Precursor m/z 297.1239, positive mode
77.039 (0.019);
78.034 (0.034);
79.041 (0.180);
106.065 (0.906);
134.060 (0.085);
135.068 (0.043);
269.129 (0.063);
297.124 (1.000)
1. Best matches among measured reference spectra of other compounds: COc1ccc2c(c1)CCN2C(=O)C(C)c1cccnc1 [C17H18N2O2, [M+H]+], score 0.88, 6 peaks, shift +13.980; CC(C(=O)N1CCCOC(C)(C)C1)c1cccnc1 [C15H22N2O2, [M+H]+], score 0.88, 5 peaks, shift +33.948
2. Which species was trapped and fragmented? [M+H]+
3. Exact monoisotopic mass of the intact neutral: 296.1161
4. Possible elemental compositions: C10H22ClN4O2P (-0.9 ppm), C17H16N2O3 (+1.8 ppm), C11H17N6O2P (+5.3 ppm); 35 CHNOPSFCl formulas within 10 ppm
5. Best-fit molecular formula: C17H16N2O3
6. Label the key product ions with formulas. 269.129 C16H17N2O2+, 135.068 C8H9NO+, 134.060 C8H8NO+, 106.065 C7H8N+, 79.041 C5H5N+, 78.034 C5H4N+
7. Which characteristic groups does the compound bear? ester; lactam; benzene ring; pyridine
8. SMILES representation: CCc1cnccc1C(=O)Oc1ccc2c(c1)NC(=O)CC2
9. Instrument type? Bruker timsTOF Pro 2
10. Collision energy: stepped 20/40/60 eV
11. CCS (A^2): 181.9
